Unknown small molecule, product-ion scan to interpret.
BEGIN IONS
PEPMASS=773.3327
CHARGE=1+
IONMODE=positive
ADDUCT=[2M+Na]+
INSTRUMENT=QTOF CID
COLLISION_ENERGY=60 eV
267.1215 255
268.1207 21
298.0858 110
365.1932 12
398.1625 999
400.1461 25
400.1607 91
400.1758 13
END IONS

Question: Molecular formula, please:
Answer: C18H25N5O2S
Question: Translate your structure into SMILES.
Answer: Cc1ccc(-n2c(SCC(=O)NCCC)nnc2N2CCOCC2)cc1
